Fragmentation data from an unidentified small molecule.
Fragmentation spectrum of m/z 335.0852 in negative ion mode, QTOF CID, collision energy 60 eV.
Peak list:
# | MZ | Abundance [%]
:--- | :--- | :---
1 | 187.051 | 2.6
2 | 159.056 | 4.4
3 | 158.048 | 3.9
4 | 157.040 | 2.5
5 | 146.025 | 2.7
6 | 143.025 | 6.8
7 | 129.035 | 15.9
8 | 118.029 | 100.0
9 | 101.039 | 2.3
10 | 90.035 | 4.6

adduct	[M-H]-
formula	C16H14F2N2O4
smiles	O=C(OCC1CC(F)(F)C1)c1cc(-c2ccc3c(c2)OCO3)n[nH]1
